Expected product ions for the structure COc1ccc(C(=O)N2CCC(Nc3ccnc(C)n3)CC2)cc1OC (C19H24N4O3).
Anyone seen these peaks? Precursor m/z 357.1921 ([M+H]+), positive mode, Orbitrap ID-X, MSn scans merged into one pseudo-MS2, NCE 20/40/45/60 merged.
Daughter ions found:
{"m_z": [42.034,51.023,66.046,69.045,77.039,79.054,92.026,94.041,95.049,110.071,121.028,122.036,137.060,155.070,165.055,357.192],
 "y": [12,9,32,10,24,15,10,15,16,26,23,22,8,8,100,19],
 "annotation": ["C2H4N+","C4H3+","C5H6+","","C6H5+","C6H7+","C6H4O+","C6H6O+","C6H7O+","C5H8N3+","C7H5O2+","C7H6O2+","C8H9O2+","","C9H9O3+","C19H25N4O3+"]}
